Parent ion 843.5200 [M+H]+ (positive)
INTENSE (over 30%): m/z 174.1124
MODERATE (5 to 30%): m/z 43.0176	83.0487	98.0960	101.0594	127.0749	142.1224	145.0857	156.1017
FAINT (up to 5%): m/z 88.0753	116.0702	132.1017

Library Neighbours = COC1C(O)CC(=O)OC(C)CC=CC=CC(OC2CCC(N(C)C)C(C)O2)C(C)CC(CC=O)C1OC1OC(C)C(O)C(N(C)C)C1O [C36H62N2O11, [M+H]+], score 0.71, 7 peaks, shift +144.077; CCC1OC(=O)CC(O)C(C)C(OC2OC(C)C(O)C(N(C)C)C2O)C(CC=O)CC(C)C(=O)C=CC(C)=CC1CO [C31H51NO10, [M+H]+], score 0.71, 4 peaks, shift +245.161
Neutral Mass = 842.5140
Formula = C43H74N2O14
Class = Carbohydrates and carbohydrate conjugates
Name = Spiramycin
Smiles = O(C1OC(C)C(OC2CC(C)(O)C(O)C(C)O2)C(N(C)C)C1O)C1C(CC=O)CC(C)C(OC2CCC(N(C)C)C(C)O2)C=CC=CCC(C)OC(=O)CC(O)C1OC
Instrument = Orbitrap ID-X
Collision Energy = NCE 30%
